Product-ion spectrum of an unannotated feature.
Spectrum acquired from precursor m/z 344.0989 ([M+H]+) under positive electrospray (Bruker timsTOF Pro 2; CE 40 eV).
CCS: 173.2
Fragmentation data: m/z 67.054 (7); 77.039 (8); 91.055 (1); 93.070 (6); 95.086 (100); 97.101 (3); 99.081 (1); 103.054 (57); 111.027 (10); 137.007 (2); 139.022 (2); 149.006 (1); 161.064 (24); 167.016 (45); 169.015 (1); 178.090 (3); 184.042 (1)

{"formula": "C15H21NO4S2", "smiles": "CC(NC1CS(=O)(=O)c2ccccc21)C1CCS(=O)(=O)CC1"}
